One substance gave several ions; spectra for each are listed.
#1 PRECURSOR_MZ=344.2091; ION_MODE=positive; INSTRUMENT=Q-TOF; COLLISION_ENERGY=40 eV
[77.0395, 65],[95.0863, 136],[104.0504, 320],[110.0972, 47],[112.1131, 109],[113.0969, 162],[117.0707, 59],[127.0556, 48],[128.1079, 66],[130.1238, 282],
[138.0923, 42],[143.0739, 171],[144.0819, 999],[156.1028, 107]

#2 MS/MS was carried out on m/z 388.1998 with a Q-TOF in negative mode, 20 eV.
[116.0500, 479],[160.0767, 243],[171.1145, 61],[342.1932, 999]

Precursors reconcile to 343.2018 from 344.2091 as [M+H]+; 343.2016 from 388.1998 as [M+HCOO]-.
- What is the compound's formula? C18H25N5O2
- What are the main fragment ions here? from the [M+HCOO]- precursor, 342.1932 C18H24N5O2-; 171.1145 C8H15N2O2-
- Best-matching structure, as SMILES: N(C(=O)N1CCCC1(CC)CO)C(C)c1cn(-c2ccccc2)nn1
